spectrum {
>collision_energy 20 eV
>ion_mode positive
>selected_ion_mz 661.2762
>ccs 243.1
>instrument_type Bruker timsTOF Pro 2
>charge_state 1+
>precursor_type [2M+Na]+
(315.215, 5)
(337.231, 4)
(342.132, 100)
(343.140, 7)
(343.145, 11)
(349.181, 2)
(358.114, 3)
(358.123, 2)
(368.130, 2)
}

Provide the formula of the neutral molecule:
C18H17N5O
DBE:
13
